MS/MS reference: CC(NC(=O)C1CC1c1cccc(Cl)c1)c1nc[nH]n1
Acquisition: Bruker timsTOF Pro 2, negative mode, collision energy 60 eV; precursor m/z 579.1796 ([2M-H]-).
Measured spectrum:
> 30 %: 289.0866 [C14H14ClN4O-]; 94.0381; 194.0380 [C10H9ClNO-]; 94.0426
